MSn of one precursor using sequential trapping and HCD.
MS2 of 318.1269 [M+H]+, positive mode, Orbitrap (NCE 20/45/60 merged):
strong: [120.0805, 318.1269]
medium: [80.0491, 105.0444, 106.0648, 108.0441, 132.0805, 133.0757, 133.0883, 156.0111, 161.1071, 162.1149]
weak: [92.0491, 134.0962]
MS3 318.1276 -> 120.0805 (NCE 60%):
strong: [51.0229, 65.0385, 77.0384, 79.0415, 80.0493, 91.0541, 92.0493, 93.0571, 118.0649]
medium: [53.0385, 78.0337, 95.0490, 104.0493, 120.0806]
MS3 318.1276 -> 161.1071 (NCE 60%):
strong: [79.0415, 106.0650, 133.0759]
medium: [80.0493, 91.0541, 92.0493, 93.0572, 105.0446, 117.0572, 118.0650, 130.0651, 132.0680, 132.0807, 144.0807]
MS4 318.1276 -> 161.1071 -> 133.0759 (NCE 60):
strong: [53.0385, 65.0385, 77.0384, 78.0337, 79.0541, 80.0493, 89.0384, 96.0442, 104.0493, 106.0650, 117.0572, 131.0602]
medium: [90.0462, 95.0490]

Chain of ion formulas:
C16H20N3O2S+ -(C8H10N2O2S)-> C8H10N+
C16H20N3O2S+ -(C6H7NO2S)-> C10H13N2+ -(C2H4)-> C8H9N2+
So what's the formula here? C16H19N3O2S
Proposed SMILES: Nc1ccc(S(=O)(=O)N2CCCCC2c2cccnc2)cc1
